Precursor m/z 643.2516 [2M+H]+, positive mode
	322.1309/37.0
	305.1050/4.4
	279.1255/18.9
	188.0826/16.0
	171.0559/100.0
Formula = C17H15N5O2
Smiles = NC(=O)Nc1ccc(NC(=O)c2ccn(-c3ccccc3)n2)cc1
Instrument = Bruker timsTOF Pro 2
Collision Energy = 40 eV
Ccs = 263.9
